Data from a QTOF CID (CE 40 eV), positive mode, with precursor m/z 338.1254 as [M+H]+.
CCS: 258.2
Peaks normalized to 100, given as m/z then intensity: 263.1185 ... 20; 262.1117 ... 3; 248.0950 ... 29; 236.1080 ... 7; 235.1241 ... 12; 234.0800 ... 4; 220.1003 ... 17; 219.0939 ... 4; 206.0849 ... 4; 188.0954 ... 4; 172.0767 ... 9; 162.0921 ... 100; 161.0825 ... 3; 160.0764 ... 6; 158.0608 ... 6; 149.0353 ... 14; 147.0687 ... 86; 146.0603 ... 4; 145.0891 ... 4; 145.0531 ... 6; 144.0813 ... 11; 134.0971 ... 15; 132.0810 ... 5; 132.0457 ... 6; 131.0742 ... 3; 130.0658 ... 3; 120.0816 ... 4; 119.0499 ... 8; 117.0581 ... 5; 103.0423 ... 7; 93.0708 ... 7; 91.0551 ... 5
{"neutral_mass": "337.1175", "fragments": "147.0687 C7H7N4+; 145.0531 C7H5N4+; 132.0457 C8H6NO+; 119.0499 C8H7O+; 117.0581 C8H7N+; 103.0423 C7H5N+; 93.0708 C7H9+; 91.0551 C7H7+", "formula": "C17H15N5O3", "groups": "amide, nitro, benzene ring", "smiles": "Cc1cccc(N(C)C(=O)c2cn(-c3cccc([N+](=O)[O-])c3)nn2)c1"}
